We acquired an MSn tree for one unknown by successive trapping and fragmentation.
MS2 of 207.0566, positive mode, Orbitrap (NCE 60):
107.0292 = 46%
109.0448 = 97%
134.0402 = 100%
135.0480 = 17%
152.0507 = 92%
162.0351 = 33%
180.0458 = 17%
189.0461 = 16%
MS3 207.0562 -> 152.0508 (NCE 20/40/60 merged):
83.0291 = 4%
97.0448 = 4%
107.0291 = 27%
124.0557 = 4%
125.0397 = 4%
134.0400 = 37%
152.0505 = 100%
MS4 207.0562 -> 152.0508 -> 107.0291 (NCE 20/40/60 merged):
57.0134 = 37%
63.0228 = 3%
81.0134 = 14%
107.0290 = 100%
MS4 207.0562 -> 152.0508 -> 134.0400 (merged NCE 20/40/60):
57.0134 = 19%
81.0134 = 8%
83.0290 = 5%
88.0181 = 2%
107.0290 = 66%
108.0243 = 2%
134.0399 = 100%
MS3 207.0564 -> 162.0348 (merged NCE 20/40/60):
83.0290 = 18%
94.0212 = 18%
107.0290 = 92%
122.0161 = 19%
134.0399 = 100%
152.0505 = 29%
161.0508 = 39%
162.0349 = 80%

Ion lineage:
C10H8FN2O2+ -(C2HNO)-> C8H7FNO+ -(CH3NO)-> C7H4F+
C10H8FN2O2+ -(C2HNO)-> C8H7FNO+ -(H2O)-> C8H5FN+
C10H8FN2O2+ -(CH3NO)-> C9H5FNO+
ADDUCT	[M+H]+
FORMULA	C10H7FN2O2
SMILES	O=C(O)c1cc(F)ccc1-n1ccnc1
NAME	5-fluoro-2-(1H-imidazol-1-yl)benzoic acid
